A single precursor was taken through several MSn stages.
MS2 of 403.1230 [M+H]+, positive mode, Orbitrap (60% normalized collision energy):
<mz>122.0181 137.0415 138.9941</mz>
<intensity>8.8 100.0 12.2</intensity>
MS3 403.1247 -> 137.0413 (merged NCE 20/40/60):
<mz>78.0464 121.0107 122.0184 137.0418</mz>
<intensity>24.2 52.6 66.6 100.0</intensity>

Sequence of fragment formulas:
C21H24ClN2O2S+ -(C13H15ClN2O2)-> C8H9S+
- What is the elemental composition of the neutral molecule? C21H23ClN2O2S
- In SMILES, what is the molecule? CSc1ccc(CNC(=O)C2CCCN(C(=O)c3ccccc3Cl)C2)cc1
- Compound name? 1-(2-CHLOROBENZOYL)-N-{[4-(METHYLSULFANYL)PHENYL]METHYL}PIPERIDINE-3-CARBOXAMIDE
